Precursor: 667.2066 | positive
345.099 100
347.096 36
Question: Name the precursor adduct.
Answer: [2M+Na]+
Question: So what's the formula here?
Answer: C16H19ClN2O3
Question: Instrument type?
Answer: Bruker timsTOF Pro 2
Question: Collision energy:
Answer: 20 eV
Question: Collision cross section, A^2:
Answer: 245.3
